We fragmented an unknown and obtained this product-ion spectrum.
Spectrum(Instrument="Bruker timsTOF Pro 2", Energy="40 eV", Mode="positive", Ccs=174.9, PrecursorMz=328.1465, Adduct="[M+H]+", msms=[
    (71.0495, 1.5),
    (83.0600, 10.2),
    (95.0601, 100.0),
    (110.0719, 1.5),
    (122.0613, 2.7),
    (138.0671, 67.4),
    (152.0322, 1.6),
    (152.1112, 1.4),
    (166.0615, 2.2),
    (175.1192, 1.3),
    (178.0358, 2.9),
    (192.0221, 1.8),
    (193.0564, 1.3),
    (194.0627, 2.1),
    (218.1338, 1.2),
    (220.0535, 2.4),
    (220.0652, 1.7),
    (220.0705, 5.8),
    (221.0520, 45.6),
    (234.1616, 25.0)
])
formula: C15H19F2N3O3
name: 2-(2-{7,7-difluorobicyclo[4.1.0]heptan-1-yl}acetamido)-2-(1-methyl-1H-pyrazol-5-yl)acetic acid
smiles: Cn1nccc1C(NC(=O)CC12CCCCC1C2(F)F)C(=O)O
